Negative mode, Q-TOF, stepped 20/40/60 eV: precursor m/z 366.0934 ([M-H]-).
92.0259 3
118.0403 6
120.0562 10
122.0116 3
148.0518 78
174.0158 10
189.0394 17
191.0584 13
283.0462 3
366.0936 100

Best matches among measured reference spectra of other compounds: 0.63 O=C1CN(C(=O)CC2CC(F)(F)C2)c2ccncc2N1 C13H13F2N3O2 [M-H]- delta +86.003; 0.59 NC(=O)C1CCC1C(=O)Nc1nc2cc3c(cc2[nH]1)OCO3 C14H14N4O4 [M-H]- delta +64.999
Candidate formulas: C14H12F3N7O2 (+0.6 ppm), C16H16ClF2N5O (-1.3 ppm), C17H19FNO5P (+6.0 ppm), C12H19F5NO4P (+9.5 ppm); 114 CHNOPSFCl formulas within 10 ppm
Elemental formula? C14H12F3N7O2
Which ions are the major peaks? 189.0394 C6H4F3N4-; 148.0518 C7H6N3O-; 120.0562 C6H6N3-
2D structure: Cn1cc(-c2noc(C3CC(=O)N(c4cn[nH]c4)C3)n2)c(C(F)(F)F)n1
